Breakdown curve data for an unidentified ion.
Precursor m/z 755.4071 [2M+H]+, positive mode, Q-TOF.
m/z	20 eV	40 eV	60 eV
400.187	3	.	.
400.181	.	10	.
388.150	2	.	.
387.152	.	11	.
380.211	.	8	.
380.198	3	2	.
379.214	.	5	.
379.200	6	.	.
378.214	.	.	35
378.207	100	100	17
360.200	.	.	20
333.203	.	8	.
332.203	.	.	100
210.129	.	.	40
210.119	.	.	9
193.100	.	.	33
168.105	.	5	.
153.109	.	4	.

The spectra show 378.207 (C24H28NO3+) as the strongest signal at low energy, with 332.203 (C23H26NO+) taking its place at high energy.
1. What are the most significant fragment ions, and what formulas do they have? 378.207 C24H28NO3+; 360.200 C24H26NO2+; 332.203 C23H26NO+; 210.129 C15H16N+
2. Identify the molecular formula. C24H27NO3
3. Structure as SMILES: O=C(O)C1CCC(CC(=O)N2Cc3ccccc3CC2c2ccccc2)CC1
